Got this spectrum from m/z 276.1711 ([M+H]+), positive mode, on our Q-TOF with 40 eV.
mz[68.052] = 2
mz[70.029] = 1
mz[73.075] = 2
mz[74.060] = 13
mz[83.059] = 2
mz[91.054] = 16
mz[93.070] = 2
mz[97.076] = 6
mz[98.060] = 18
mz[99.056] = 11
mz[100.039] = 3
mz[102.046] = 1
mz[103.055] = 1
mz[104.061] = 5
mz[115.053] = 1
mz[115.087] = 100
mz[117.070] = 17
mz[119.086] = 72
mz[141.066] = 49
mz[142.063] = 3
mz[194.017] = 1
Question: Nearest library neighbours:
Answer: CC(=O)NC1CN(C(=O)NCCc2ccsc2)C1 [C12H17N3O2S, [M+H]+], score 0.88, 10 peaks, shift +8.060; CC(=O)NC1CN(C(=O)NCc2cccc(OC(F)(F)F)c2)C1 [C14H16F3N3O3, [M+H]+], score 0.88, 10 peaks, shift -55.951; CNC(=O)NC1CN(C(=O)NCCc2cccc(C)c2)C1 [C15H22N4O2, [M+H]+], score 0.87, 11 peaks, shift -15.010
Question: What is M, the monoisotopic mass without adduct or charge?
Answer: 275.1634
Question: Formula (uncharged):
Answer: C15H21N3O2
Question: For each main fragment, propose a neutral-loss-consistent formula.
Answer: 141.066 C6H9N2O2+; 119.086 C9H11+; 117.070 C9H9+; 115.087 C5H11N2O+; 98.060 C5H8NO+
Question: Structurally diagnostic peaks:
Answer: 91.054 = benzyl/tropylium
Question: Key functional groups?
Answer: amide; urea; benzene ring
Question: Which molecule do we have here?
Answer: 3-acetamido-N-[2-(4-methylphenyl)ethyl]azetidine-1-carboxamide
Question: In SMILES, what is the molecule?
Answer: C1C(NC(C)=O)CN1C(=O)NCCc1ccc(C)cc1
